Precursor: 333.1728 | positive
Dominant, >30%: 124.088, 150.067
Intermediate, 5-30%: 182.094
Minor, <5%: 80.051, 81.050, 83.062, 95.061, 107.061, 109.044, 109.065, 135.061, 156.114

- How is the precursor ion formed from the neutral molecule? [M+H]+
- Possible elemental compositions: C16H28O5S (-0.7 ppm), C11H27Cl2FN6 (-0.9 ppm), C17H21FN4O2 (+2.0 ppm), C18H30Cl2O (-5.6 ppm); 40 CHNOPSFCl formulas within 10 ppm
- what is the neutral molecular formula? C17H21FN4O2
- IHD? 9
- SMILES: COCCc1cc(NC(=O)NC2CC2c2ccc(F)cc2)n(C)n1
- Which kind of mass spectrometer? Bruker timsTOF Pro 2
- Collision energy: 40 eV
- Collision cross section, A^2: 181.7
